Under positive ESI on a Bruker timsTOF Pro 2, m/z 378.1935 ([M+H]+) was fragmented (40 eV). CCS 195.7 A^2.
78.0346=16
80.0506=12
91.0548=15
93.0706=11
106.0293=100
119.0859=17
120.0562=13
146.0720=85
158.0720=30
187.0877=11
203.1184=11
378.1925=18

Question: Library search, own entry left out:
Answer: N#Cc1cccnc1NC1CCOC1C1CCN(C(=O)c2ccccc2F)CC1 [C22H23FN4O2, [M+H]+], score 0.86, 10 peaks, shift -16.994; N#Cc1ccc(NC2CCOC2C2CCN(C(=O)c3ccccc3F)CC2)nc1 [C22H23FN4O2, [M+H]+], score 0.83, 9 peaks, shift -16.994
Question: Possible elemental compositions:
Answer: C15H29Cl2N7 (+0.2 ppm), C20H28ClN3O2 (-2.1 ppm), C21H23N5O2 (+2.8 ppm), C16H24ClN9 (+5.0 ppm), C19H22F3N5 (+9.3 ppm); 60 CHNOPSFCl formulas within 10 ppm
Question: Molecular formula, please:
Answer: C21H23N5O2
Question: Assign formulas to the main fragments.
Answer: 158.0720 C9H8N3+, 146.0720 C8H8N3+, 119.0859 C9H11+, 106.0293 C6H4NO+, 78.0346 C5H4N+
Question: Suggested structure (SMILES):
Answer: N#Cc1cccnc1NC1CCOC1C1CCN(C(=O)c2ccncc2)CC1
Question: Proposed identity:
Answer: rac-2-{[(2R,3S)-2-[1-(pyridine-4-carbonyl)piperidin-4-yl]oxolan-3-yl]amino}pyridine-3-carbonitrile
